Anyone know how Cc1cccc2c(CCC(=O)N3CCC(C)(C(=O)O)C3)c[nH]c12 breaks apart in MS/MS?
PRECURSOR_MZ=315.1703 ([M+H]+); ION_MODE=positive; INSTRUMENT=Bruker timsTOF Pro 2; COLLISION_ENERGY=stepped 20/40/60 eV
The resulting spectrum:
84.0814 8 C5H10N+
112.0767 7 C6H10NO+
115.0550 4 C9H7+
130.0871 29 C6H12NO2+
142.0659 4 C10H8N+
143.0739 7 C10H9N+
144.0817 100 C10H10N+
186.0924 11 C12H12NO+
315.1716 29 C18H23N2O3+
Collision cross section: 174.8
